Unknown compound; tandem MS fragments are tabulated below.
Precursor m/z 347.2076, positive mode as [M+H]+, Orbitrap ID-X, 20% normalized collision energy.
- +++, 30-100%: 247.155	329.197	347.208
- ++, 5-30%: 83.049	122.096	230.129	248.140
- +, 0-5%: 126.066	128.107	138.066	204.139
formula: C18H26N4O3
smiles: COc1ccnc(NCC23CC(NC(=O)C4CC4C)(C2)C(C)(C)O3)n1
